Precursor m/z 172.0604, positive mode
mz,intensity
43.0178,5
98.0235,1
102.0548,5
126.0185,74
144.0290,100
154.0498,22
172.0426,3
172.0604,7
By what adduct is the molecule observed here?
[M+H]+
Possible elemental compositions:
C7H9NO4 (-0.2 ppm), C5H11F2NOS (+1.1 ppm)
Chemical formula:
C7H9NO4
Can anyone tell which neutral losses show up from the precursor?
H2O (water) to 154.0498; C2H4 (ethylene) to 144.0290; C2H6O (ethanol) to 126.0185
Substructure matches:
carboxylic acid
Proposed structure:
CCOc1oc(C)nc1C(=O)O
Compound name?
5-Ethoxy-2-methyloxazole-4-carboxylic acid
Which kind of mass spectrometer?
Orbitrap ID-X
Energy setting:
NCE 15%
